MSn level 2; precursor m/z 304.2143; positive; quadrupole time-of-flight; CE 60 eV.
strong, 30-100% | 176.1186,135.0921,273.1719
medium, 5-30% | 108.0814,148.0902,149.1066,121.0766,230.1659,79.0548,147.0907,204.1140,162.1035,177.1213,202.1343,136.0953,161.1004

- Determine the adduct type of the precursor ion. [M+H]+
- Elemental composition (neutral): C16H25N5O
- Substance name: 3-methyl-1-[1-(2-methyl-5,6,7,8-tetrahydroquinazolin-4-yl)piperidin-4-yl]urea
- Assigned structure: CNC(=O)NC1CCN(c2nc(C)nc3c2CCCC3)CC1
